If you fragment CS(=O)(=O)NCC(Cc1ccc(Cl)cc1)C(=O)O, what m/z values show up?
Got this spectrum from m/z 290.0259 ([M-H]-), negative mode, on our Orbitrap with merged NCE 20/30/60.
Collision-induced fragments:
| m/z | rel. int. | ion |
|---|---|---|
| 290.025 | 274 | C11H13ClNO4S- |
| 212.048 | 84 | C10H11ClNO2- |
| 183.021 | 110 | C9H8ClO2- |
| 139.032 | 26 | C8H8Cl- |
| 93.996 | 999 | CH4NO2S- |
| 78.973 | 232 | HNO2S- |
